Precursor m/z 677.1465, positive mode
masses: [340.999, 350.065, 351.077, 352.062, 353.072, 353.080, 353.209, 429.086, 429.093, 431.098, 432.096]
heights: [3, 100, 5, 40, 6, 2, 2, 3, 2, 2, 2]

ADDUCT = [2M+Na]+
NEUTRAL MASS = 327.0775
FORMULA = C17H14ClN3O2
INSTRUMENT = Bruker timsTOF Pro 2
COLLISION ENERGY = 20 eV
CCS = 236.8
